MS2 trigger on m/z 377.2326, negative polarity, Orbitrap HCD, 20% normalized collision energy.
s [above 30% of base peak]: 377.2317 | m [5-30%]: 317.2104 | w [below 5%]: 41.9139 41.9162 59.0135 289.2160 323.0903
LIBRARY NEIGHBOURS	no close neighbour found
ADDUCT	[M-H]-
FORMULA	C22H34O5
PRECURSOR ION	C22H33O5-
GROUPS	carboxylic acid, ester, ketone
NAME	5-[5-(acetyloxymethyl)-1,2,4a-trimethyl-7-oxo-3,4,8,8a-tetrahydro-2H-naphthalen-1-yl]-3-methylpentanoic acid
SMILES	CC(=O)OCC1=CC(=O)CC2C1(C)CCC(C)C2(C)CCC(C)CC(=O)O
